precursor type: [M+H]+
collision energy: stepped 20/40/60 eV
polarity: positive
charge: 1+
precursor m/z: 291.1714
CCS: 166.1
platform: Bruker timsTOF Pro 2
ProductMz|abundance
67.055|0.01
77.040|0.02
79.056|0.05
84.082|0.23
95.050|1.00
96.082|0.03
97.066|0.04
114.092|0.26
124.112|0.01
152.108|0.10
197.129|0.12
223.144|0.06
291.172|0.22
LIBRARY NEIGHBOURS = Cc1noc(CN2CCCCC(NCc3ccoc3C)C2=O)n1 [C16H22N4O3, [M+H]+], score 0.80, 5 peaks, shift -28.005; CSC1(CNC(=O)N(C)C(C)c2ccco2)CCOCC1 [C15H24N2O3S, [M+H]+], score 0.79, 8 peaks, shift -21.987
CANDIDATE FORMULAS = C9H22N8OS (+1.4 ppm), C16H22N2O3 (+3.7 ppm), C11H22F4N2O2 (+8.2 ppm), C11H20F2N6O (-8.8 ppm), C16H25ClF2 (+9.8 ppm); 16 CHNOPSFCl formulas within 10 ppm
FORMULA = C16H22N2O3
FRAGMENTS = 114.092 C6H12NO+; 95.050 C6H7O+; 84.082 C5H10N+
GROUPS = urea; furan
SMILES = CC(c1ccco1)N(C(=O)NC1CC2CCC1O2)C1CC1
